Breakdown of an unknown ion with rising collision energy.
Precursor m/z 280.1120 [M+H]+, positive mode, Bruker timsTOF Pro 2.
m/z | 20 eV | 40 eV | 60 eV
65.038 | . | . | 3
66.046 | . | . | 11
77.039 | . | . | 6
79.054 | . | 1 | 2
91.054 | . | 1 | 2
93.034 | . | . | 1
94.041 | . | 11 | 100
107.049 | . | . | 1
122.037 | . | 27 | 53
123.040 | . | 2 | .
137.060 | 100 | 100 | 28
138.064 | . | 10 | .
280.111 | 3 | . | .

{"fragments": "137.060 C8H9O2+, 66.046 C5H6+", "formula": "C13H17N3O2S", "name": "2-methoxy-5-{[(5-propyl-1,3,4-thiadiazol-2-yl)amino]methyl}phenol", "smiles": "CCCc1nnc(NCc2ccc(OC)c(O)c2)s1"}
